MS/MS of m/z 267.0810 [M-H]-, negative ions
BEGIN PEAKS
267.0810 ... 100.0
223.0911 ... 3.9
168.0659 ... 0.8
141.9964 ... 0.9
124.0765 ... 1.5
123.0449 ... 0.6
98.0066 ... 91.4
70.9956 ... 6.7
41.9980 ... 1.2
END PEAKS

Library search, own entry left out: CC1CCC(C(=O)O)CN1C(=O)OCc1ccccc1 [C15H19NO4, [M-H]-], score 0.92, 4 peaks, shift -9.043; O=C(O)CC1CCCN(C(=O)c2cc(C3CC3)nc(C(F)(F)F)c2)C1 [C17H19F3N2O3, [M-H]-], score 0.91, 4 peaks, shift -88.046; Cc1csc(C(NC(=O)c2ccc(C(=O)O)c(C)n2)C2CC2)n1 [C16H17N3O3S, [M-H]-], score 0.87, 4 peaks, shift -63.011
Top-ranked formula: C12H16N2O3S
Note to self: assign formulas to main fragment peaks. 223.0911 C11H15N2OS-; 98.0066 C4H4NS-
Enter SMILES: Cc1ncsc1C(=O)N1CCC(CC(=O)O)CC1
Instrument: Orbitrap ID-X
Energy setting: 20% (normalized)
